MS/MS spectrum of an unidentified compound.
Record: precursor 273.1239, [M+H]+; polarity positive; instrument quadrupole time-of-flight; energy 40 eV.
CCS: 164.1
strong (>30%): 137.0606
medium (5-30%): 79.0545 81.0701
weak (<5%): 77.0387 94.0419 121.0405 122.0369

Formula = C15H16N2O3
Groups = amide; pyridine; furan
Smiles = CCc1oc(C(=O)N2CCOc3ncccc32)cc1C
